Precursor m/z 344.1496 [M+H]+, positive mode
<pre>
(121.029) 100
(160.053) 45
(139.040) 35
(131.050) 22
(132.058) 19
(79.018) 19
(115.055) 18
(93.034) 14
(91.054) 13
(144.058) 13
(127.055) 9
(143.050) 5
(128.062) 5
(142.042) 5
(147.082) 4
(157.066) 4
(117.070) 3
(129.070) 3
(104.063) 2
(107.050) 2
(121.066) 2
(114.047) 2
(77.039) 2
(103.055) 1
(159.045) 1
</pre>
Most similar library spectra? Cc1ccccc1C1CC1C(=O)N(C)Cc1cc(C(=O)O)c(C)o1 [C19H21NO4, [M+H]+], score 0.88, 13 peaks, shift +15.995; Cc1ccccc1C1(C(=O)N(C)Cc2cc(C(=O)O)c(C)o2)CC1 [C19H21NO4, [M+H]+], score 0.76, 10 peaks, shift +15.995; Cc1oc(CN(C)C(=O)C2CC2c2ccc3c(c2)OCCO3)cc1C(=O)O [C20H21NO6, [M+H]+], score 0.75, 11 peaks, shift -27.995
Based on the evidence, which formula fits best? C19H21NO5
Any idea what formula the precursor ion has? C19H22NO5+
Which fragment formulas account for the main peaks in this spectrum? 160.053 C10H8O2+; 139.040 C7H7O3+; 132.058 C9H8O+; 131.050 C9H7O+; 121.029 C7H5O2+; 115.055 C9H7+; 93.034 C6H5O+; 79.018 C5H3O+
Which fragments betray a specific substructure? 91.054 = benzyl/tropylium
Please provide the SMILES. C(=O)(C1CC1c1cccc(OC)c1)N(C)Cc1cc(C(=O)O)c(C)o1
MS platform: Bruker timsTOF Pro 2
CE: 60 eV
CCS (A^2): 260.7
